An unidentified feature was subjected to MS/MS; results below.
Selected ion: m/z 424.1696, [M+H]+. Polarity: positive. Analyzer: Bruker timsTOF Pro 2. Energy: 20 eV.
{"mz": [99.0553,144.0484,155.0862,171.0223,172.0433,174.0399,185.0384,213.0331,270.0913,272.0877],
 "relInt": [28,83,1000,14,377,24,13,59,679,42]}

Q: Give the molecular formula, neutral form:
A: C23H25N3O3S
Q: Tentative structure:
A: Cc1cc(NC(=O)CSCC(=O)N(C2CC2)C(C)c2cccc3ccccc23)no1
